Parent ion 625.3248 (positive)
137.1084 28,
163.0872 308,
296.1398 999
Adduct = [2M+H]+
Formula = C17H20N4O2
Fragments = 296.1398 C17H18N3O2+, 163.0872 C9H11N2O+
Name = N-(5-carbamoyl-2-methylphenyl)-5-methyl-4H,5H,6H,7H-pyrazolo[1,5-a]pyridine-3-carboxamide
Smiles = Cc1ccc(C(N)=O)cc1NC(=O)c1cnn2c1CC(C)CC2
Instrument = Bruker timsTOF Pro 2
Collision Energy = 60 eV
Ccs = 245.7
